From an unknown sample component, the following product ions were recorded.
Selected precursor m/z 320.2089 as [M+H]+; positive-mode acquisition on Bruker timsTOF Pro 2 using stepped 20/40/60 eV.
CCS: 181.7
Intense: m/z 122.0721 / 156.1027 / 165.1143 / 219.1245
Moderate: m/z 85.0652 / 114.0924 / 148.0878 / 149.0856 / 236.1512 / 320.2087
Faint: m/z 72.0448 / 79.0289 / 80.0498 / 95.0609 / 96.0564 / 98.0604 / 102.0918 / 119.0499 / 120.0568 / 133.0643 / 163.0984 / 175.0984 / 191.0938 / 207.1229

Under [M+H]+, neutral M equals 320.2089 - 1.0073 = 319.2016 Da.
11 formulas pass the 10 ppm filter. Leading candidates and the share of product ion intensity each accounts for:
C13H26FN5O3 -1.1 ppm, 85%
C16H25N5O2 +2.5 ppm, 98%
C14H30N3O3P -2.7 ppm, 80%
C15H30ClN3O2 -3.2 ppm, 71%
The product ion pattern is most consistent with C16H25N5O2 (mass error +2.5 ppm, RDBE 7).
Key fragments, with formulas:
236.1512 C11H18N5O+, loss of C5H8O
219.1245 C11H15N4O+, loss of C5H11NO
165.1143 C8H13N4+, loss of C8H13NO2
156.1027 C8H14NO2+, loss of C8H12N4
122.0721 C6H8N3+, loss of C10H18N2O2
Putative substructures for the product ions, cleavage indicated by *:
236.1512 *NCCC(=O)N1CCN(c2ncccn2)CC1
219.1245 *CCC(=O)N1CCN(c2ncccn2)CC1
165.1143 *N1CCN(c2ncccn2)CC1
156.1027 *C(=O)CCNC(=O)CC(C)C
The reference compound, C1CN(C(=O)CCNC(=O)CC(C)C)CCN1c1ncccn1, has the formula C16H25N5O2.
